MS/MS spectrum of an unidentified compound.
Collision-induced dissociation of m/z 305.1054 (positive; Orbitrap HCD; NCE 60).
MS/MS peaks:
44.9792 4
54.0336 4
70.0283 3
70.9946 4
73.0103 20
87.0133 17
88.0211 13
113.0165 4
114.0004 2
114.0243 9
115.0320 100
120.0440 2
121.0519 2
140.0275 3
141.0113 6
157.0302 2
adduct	[M+H]+
formula	C14H16N4O2S
groups	amide, aniline nitrogen, benzene ring, thiazole
smiles	CCOc1ccccc1C=NNC(=O)c1sc(N)nc1C
